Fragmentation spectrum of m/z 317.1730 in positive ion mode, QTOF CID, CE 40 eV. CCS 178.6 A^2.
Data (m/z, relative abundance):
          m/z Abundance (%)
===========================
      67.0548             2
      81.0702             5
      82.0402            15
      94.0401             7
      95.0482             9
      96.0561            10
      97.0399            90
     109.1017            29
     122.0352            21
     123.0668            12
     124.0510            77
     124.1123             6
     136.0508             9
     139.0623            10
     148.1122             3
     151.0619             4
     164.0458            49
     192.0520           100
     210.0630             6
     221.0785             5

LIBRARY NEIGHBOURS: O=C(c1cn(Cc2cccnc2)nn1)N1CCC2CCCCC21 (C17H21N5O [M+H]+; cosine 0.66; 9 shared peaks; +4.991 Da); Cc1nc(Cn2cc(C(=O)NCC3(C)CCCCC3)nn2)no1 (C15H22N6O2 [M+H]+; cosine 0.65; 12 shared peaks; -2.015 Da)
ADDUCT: [M+H]+
FORMULA: C15H20N6O2
FRAGMENTS: 192.0520 C7H6N5O2+, 139.0623 C5H7N4O+, 124.0510 C5H6N3O+, 123.0668 C5H7N4+, 122.0352 C5H4N3O+, 109.1017 C8H13+, 97.0399 C4H5N2O+, 82.0402 C3H4N3+
SMILES: Cc1nc(Cn2cc(C(=O)NCCC3=CCCCC3)nn2)no1
